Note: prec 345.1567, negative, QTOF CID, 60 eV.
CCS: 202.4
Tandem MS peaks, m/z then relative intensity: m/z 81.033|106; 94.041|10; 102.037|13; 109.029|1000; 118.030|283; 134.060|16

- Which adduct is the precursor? [M-H]-
- Which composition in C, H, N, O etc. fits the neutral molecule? C17H22N4O4
- Annotated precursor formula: C17H21N4O4-
- Canonical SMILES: CCOc1ccc(C(COC)NC(=O)Nc2cncnc2OC)cc1
- Give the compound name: 3-[1-(4-ethoxyphenyl)-2-methoxyethyl]-1-(4-methoxypyrimidin-5-yl)urea
